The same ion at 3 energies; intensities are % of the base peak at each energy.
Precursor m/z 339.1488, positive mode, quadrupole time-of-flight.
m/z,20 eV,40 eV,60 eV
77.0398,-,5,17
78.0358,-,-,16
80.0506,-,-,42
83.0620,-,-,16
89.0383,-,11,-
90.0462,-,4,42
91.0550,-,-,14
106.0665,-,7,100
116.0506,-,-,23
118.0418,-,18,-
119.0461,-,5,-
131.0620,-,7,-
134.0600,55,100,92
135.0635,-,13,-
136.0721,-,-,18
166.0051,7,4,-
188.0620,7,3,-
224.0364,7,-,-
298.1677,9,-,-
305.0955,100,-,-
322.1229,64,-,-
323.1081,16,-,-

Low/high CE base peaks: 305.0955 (C15H17N2O3S+) / 106.0665 (C7H8N+).
{"adduct": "[M+NH4]+", "fragments": "322.1229 C15H20N3O3S+, 305.0955 C15H17N2O3S+, 134.0600 C8H8NO+, 116.0506 C8H6N+, 106.0665 C7H8N+, 91.0550 C7H7+, 90.0462 C7H6+, 89.0383 C7H5+", "formula": "C15H19N3O3S", "smiles": "CC(C)(C)c1noc(CS(=O)Cc2cccc(C(N)=O)c2)n1"}
